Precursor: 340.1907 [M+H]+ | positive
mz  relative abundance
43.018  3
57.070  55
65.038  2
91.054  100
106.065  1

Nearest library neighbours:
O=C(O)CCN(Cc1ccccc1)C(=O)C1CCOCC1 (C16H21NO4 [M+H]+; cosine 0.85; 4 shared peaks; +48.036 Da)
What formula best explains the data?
C21H25NO3
Looking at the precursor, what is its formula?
C21H26NO3+
Which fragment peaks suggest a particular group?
91.054 = benzyl/tropylium; 57.070 = butyl cation
Enter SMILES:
CC(C)(C)C(=O)CC(NC(=O)OCc1ccccc1)c1ccccc1
Which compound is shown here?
benzyl 4,4-dimethyl-3-oxo-1-phenylpentylcarbamate
Which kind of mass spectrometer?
Orbitrap ID-X
Energy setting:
NCE 60%
